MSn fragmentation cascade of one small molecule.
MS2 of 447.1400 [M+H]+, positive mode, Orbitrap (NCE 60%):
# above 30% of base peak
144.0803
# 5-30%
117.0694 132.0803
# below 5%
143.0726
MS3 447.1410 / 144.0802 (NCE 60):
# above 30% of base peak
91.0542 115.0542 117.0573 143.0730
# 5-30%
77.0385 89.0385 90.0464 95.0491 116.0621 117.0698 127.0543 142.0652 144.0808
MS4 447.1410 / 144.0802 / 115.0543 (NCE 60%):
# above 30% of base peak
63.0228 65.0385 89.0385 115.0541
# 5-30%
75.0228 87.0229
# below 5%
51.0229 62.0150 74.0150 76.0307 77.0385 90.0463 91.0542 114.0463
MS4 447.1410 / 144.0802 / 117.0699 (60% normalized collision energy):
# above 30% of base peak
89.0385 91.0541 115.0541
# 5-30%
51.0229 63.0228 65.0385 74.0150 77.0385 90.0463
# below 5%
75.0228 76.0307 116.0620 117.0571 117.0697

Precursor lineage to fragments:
C22H27N2O4S2+, minus C12H17NO4S2 gives C10H10N+, minus CH3N gives C9H7+
C22H27N2O4S2+, minus C12H17NO4S2 gives C10H10N+, minus CHN gives C9H9+
Which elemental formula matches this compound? C22H26N2O4S2
Structure, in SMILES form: CCc1ccc(S(=O)(=O)C2CS(=O)(=O)CC2NCCc2c[nH]c3ccccc23)cc1
